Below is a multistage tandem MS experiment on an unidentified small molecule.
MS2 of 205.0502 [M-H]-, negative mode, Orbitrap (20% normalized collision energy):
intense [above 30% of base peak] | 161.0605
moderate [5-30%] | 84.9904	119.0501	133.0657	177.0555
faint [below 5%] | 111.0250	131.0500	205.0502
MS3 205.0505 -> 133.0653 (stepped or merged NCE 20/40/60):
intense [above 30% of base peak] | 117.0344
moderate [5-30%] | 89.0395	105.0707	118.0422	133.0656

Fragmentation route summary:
C11H9O4- -(C2O3)-> C9H9O-
1. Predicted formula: C11H10O4
2. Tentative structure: COc1cccc2c(C)c(C(=O)O)oc12
